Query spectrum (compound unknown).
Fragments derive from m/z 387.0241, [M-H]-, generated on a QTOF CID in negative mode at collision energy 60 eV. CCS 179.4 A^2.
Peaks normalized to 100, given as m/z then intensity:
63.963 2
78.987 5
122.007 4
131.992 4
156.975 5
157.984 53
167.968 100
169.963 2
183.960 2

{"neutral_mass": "388.0318", "precursor_ion": "C15H16ClN2O4S2-", "fragments": "167.968 C7H3ClNS-, 157.984 C6H5ClNS-, 131.992 C7H2NS-, 122.007 C6H4NS-, 78.987 CH3O2S-", "formula": "C15H17ClN2O4S2", "smiles": "CN(C(=O)CC1Sc2ccc(Cl)cc2NC1=O)C1CCS(=O)(=O)C1"}
